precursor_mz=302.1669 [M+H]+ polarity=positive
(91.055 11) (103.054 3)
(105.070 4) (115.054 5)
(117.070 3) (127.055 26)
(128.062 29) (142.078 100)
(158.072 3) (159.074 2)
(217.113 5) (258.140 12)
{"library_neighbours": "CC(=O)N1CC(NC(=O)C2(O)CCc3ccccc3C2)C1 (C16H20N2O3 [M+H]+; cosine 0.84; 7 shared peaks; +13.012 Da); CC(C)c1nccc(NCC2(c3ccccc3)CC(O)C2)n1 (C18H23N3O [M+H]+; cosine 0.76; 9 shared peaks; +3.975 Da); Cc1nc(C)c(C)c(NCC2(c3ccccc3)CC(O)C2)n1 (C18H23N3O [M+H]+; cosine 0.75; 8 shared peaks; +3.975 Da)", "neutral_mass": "301.1590", "candidate_formulas": "C9H22ClF2N7 (+1.0 ppm), C14H21F2N3O2 (-1.9 ppm), C17H20FN3O (+1.9 ppm); 21 CHNOPSFCl formulas within 10 ppm", "formula": "C17H20FN3O", "smiles": "CCc1ncnc(NCC2(c3ccccc3)CC(O)C2)c1F", "instrument": "Bruker timsTOF Pro 2", "collision_energy": "40 eV", "ccs": "173.7"}
